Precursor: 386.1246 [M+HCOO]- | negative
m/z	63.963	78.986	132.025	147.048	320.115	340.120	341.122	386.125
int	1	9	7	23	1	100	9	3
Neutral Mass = 341.1272
Candidate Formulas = C14H22F3NO3S (-2.5 ppm), C12H22ClF2N5S (+3.4 ppm), C9H20FN7O4S (-5.1 ppm); 62 CHNOPSFCl formulas within 10 ppm
Formula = C14H22F3NO3S
Fragments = 340.120 C14H21F3NO3S-, 147.048 C6H11O2S-, 78.986 CH3O2S-
Smiles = S(C)(=O)(=O)CC1(CC(=O)NC2CCC(C(F)(F)F)CC2)CC1
Instrument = Bruker timsTOF Pro 2
Collision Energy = 20/40/60 eV combined
Ccs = 185.0
